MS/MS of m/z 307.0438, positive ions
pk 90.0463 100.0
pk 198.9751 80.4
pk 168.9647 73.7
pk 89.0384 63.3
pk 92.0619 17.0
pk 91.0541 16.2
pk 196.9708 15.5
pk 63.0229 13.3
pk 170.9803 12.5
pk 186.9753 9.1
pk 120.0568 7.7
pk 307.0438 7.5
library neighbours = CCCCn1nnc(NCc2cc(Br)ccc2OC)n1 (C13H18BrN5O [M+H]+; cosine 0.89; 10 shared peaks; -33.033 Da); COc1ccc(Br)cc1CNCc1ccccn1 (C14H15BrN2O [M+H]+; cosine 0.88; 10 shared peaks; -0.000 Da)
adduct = [M+H]+
formula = C14H15BrN2O
diagnostic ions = 91.0541 = benzyl/tropylium
smiles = COc1ccc(Br)cc1CNCc1ccncc1
instrument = Orbitrap ID-X, MSn scans merged into one pseudo-MS2
collision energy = NCE 20/30/40/60 merged
